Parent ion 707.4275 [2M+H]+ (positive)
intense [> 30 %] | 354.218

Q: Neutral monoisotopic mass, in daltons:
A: 353.2103
Q: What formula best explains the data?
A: C21H27N3O2
Q: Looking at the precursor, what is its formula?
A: C42H55N6O4+
Q: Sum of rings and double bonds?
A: 10
Q: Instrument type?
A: Bruker timsTOF Pro 2
Q: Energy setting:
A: 20 eV
Q: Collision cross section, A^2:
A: 263.4
